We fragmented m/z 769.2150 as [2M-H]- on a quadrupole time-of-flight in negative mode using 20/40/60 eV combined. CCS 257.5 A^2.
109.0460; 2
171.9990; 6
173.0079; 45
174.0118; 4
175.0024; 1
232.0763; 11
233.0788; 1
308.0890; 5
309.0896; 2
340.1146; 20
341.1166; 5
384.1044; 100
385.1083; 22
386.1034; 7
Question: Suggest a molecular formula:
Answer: C16H20FN3O5S
Question: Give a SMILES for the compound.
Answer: COCCn1nc(C)c(NS(=O)(=O)c2cc(F)c(C)c(C(=O)O)c2)c1C
